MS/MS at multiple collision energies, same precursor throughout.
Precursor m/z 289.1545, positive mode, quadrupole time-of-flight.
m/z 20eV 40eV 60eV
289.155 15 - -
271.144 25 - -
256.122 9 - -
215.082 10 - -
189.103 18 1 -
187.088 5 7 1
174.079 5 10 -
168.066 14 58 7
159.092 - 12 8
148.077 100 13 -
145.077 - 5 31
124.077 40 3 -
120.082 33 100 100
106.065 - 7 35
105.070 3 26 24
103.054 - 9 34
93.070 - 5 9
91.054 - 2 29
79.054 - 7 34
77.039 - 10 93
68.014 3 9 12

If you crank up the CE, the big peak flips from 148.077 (C9H10NO+) to 120.082 (C8H10N+).
Selected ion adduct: [M+H]+. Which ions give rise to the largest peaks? 271.144 C16H19N2O2+, 189.103 C11H13N2O+, 168.066 C8H10NO3+, 159.092 C10H11N2+, 148.077 C9H10NO+, 124.077 C7H10NO+, 120.082 C8H10N+, 106.065 C7H8N+. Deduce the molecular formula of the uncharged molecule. C16H20N2O3. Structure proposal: Cc1ccc(NC(=O)c2cc(CCC(C)O)on2)c(C)c1.
